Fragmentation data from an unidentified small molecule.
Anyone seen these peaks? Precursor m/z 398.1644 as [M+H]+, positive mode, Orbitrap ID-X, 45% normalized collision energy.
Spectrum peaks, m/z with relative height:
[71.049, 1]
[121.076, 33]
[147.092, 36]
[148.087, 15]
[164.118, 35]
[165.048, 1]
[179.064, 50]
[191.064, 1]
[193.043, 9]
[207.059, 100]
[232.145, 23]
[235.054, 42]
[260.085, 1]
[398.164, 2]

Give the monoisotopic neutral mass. 397.1572. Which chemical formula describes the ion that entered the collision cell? C20H24N5O2S+. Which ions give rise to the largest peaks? 235.054 C11H11N2O2S+; 207.059 C10H11N2OS+; 179.064 C9H11N2S+. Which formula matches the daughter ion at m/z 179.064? C9H11N2S+. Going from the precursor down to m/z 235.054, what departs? C9H13N3. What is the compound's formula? C20H23N5O2S. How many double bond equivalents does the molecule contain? 12. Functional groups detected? amide, lactam, thioether, pyridine, piperazine. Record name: 1-{4-OXO-4-[4-(PYRIDIN-2-YL)PIPERAZIN-1-YL]BUTYL}-1H,2H,3H-PYRIDO[2,3-B][1,4]THIAZIN-2-ONE. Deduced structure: O=C(CCCN1C(=O)CSc2ncccc21)N1CCN(c2ccccn2)CC1.
